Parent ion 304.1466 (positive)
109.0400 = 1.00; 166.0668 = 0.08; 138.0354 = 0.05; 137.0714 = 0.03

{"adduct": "[M+H]+", "formula": "C16H18FN3O2", "fragments": "166.0668 C9H9FNO+, 138.0354 C7H5FNO+, 137.0714 C7H9N2O+, 109.0400 C5H5N2O+", "groups": "amide, benzene ring, pyrazole, aryl fluoride", "name": "4-(1-ethyl-3-methyl-1H-pyrazole-5-carbonyl)-7-fluoro-2-methyl-3,4-dihydro-2H-1,4-benzoxazine", "smiles": "CCn1nc(C)cc1C(=O)N1CC(C)Oc2cc(F)ccc21", "instrument": "Bruker timsTOF Pro 2", "collision_energy": "40 eV", "ccs": "169.6"}
